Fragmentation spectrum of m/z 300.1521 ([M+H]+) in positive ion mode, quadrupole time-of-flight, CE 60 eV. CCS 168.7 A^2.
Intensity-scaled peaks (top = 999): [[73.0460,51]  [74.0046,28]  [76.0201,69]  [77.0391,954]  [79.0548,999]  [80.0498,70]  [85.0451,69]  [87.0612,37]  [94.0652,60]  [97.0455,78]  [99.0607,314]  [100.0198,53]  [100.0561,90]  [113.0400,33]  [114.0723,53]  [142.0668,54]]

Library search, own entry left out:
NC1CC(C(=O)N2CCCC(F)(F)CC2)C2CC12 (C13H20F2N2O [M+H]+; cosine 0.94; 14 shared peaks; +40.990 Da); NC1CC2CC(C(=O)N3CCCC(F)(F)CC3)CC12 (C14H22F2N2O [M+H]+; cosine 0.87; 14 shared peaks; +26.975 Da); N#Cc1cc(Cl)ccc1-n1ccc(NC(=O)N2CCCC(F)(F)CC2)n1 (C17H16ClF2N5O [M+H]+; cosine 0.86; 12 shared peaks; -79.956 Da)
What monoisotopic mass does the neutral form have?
299.1445
Composition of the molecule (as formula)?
C14H19F2N3O2
Rings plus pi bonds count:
6
Moieties:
urea
Output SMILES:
Cc1noc(C2CC2)c1NC(=O)N1CCCC(F)(F)CC1
Any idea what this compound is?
N-(5-cyclopropyl-3-methyl-1,2-oxazol-4-yl)-4,4-difluoroazepane-1-carboxamide
